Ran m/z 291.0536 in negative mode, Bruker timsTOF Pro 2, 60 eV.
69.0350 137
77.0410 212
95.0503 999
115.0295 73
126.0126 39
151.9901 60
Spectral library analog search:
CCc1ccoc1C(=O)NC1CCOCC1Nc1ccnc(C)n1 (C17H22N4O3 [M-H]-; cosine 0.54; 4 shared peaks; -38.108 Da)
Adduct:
[M-H]-
So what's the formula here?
C14H13ClN2O3
Product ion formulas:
151.9901 C7H3ClNO-; 126.0126 C6H5ClN-; 115.0295 C7H3N2-; 95.0503 C6H7O-; 77.0410 C6H5-; 69.0350 C4H5O-
Q: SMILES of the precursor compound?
CCc1ccc(C(=O)Nc2ccc(C(N)=O)c(Cl)c2)o1
